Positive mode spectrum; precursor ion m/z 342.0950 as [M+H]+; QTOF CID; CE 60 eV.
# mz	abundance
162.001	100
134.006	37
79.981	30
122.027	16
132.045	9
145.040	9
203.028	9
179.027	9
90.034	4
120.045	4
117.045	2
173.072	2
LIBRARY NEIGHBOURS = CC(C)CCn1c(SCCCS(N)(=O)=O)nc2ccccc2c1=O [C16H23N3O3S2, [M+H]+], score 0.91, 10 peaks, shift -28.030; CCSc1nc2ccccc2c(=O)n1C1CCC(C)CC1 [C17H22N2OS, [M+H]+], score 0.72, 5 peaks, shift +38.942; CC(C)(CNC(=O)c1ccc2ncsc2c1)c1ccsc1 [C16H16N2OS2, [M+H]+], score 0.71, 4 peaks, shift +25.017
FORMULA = C14H19N3O3S2
SMILES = c1cccc2c(=O)n(C(C)C)c(SCCCS(N)(=O)=O)nc12
